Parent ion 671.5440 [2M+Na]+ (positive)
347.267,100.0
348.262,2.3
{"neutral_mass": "324.2777", "formula": "C19H36N2O2", "fragments": "347.267 C19H36N2NaO2+", "instrument": "Bruker timsTOF Pro 2", "collision_energy": "stepped 20/40/60 eV", "ccs": "281.4"}
